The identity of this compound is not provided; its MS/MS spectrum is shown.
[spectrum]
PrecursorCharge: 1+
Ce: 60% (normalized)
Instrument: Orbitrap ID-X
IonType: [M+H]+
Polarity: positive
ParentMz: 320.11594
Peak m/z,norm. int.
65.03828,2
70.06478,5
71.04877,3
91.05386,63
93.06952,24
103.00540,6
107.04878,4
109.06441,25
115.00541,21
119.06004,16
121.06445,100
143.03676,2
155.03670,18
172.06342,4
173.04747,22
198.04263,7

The [M+H]+ assignment implies a neutral mass of 320.11594 - 1.0073 = 319.1087 Da.
Within 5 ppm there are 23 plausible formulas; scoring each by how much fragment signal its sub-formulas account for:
C15H18N3O3P +0.3 ppm, 100%
C16H18ClN3O2 -0.3 ppm, 100%
C11H15F2N5O4 -1.7 ppm, 100%
Tie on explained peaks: C16H18ClN3O2 vs C15H18N3O3P. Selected C16H18ClN3O2 at -0.3 ppm, RDBE 9.
With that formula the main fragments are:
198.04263 C8H9ClN3O+, loss of C8H10O
155.03670 C7H8ClN2+, loss of C9H11NO2
121.06445 C8H9O+, loss of C8H10ClN3O
119.06004 C7H7N2+, loss of C9H12ClNO2
115.00541 C4H4ClN2+, loss of C12H15NO2
109.06441 C7H9O+, loss of C9H10ClN3O
103.00540 C3H4ClN2+, loss of C13H15NO2
93.06952 C7H9+, loss of C9H10ClN3O2
91.05386 C7H7+, loss of C9H12ClN3O2; benzyl/tropylium
Q: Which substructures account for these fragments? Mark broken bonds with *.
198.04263 *C(=O)N1CC(Cn2cc(Cl)cn2)C1
155.03670 *CC(C*)Cn1cc(Cl)cn1
121.06445 *Cc1ccccc1OC
115.00541 *Cn1cc(Cl)cn1
Confirmed: COc1ccccc1CC(=O)N1CC(Cn2cc(Cl)cn2)C1 (C16H18ClN3O2).
